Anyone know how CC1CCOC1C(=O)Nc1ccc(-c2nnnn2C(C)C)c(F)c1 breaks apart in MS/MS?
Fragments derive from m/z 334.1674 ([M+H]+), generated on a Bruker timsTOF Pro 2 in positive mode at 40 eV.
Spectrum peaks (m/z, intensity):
[85.0650,426] = C5H9O+
[137.0513,763]
[152.0629,119]
[180.0689,201] = C7H7FN5+
[206.0476,149] = C8H5FN5O+
[236.1206,52]
[249.1042,1000]
[292.1206,293] = C13H15FN5O2+
CCS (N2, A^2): 184.1
